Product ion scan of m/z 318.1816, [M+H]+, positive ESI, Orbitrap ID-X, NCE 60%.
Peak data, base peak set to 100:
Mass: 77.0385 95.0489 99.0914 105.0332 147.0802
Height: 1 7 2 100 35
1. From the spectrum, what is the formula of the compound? C17H23N3O3
2. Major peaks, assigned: 147.0802 C10H11O+; 105.0332 C7H5O+; 95.0489 C6H7O+
3. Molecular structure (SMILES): NC(=O)CN1CCN(C(=O)C2(c3ccccc3)CCCO2)CC1
